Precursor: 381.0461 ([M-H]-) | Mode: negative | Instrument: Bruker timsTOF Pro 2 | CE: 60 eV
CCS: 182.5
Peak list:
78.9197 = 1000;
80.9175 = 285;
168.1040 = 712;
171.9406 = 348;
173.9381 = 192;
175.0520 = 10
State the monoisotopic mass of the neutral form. 382.0528. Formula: C16H19BrN2O4. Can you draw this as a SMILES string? O=C(O)C1CC2CCCCC2N1C(=O)Cn1cc(Br)ccc1=O.
